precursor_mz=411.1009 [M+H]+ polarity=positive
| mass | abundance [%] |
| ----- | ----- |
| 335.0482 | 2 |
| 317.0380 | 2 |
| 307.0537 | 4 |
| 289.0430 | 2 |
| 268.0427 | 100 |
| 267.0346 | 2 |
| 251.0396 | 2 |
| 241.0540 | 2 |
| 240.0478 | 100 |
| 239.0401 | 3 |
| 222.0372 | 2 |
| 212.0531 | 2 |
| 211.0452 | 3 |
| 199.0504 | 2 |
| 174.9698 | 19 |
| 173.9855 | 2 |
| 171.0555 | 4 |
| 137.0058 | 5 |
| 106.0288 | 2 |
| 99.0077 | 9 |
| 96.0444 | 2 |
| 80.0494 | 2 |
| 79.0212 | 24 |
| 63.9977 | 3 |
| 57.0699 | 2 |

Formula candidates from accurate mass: C21H18N2O5S (0.0 ppm), C29H14O3 (-1.6 ppm), C11H27N2O8PS2 (-2.5 ppm), C10H21ClF2N6O5S (-3.5 ppm), C14H20F5O6P (+4.5 ppm); 123 CHNOPSFCl formulas within 5 ppm. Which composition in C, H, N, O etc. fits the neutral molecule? C21H18N2O5S. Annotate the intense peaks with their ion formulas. 307.0537 C17H11N2O2S+; 268.0427 C15H10NO2S+; 240.0478 C14H10NOS+; 171.0555 C10H7N2O+; 99.0077 C4H3O3+. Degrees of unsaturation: 14. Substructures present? ester; methoxy; benzene ring; pyridine. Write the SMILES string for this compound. COCCOC(=O)C1=C(N)Oc2c(c(=O)sc3ccccc23)C1c1cccnc1. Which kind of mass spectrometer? Orbitrap ID-X. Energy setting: NCE 60%.
